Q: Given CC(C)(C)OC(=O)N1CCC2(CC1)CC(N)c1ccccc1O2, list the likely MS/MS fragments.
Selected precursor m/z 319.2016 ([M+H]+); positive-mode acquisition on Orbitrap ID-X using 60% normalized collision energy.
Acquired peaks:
> 30 %: 42.034,56.049,57.070,107.049,145.065,173.096,185.096
5–30 %: 96.081
